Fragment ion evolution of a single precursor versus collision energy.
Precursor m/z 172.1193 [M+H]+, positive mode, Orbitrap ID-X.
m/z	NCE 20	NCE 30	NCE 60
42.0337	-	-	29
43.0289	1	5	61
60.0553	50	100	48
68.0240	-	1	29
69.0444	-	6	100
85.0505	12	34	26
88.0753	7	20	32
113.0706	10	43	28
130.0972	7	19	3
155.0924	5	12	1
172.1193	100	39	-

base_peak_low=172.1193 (C6H14N5O+); base_peak_high=69.0444 (C3H5N2+)
Key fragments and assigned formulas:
155.0924 C6H11N4O+, 113.0706 C5H9N2O+, 88.0753 C4H10NO+, 85.0505 C2H5N4+, 69.0444 C3H5N2+, 68.0240 C2H2N3+, 60.0553 CH6N3+, 43.0289 CH3N2+
Elemental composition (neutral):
C6H13N5O
Compound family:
Guanidines
Suggested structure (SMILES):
N=C(N=C(N)N)N1CCOCC1
